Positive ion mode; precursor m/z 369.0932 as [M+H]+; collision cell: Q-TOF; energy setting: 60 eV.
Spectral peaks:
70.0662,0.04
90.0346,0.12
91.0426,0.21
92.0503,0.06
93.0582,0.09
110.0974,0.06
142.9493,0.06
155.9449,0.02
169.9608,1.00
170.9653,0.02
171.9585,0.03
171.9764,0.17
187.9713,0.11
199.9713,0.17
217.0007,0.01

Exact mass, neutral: 368.0848
PRECURSOR_FORMULA: C15H22BrN4O2+
Annotate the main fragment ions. 171.9764 C6H7BrN+, 169.9608 C6H5BrN+, 91.0426 C6H5N+
Q: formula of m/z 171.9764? C6H7BrN+
Fragment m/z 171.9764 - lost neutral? C9H15N3O2
Best-fit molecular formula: C15H21BrN4O2
What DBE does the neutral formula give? 7
What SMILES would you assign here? COc1ncc(Br)cc1CNC(=O)NCC1CCN1C1CC1
